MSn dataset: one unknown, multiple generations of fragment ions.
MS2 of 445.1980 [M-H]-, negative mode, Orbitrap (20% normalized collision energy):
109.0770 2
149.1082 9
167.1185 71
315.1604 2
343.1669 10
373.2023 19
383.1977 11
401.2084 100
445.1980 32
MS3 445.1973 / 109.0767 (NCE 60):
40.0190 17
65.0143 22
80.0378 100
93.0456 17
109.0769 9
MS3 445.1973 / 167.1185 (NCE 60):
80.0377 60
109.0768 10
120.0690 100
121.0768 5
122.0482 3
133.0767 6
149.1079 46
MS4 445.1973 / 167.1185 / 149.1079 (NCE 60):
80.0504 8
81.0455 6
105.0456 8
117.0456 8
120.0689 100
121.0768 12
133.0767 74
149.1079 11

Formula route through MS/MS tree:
C24H25N6O3-, minus C18H16N4O3 gives C6H9N2-
C24H25N6O3-, minus C15H10N4O2 gives C9H15N2O-, minus H2O gives C9H13N2-
What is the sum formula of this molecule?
C24H26N6O3
Proposed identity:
Olmesartan
Proposed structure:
CCCc1nc(C(C)(C)O)c(C(=O)O)n1Cc1ccc(-c2ccccc2-c2nn[nH]n2)cc1
